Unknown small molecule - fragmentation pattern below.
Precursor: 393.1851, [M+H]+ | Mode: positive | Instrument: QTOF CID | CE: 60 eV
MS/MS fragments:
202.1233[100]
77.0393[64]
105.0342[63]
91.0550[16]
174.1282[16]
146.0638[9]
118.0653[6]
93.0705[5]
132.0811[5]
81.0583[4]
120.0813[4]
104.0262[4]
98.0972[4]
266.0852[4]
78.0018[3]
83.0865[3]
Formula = C20H28N2O4S
Smiles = O=C(NC1CCOC1C1CC1)c1ccc(S(=O)(=O)N2CCCCCC2)cc1
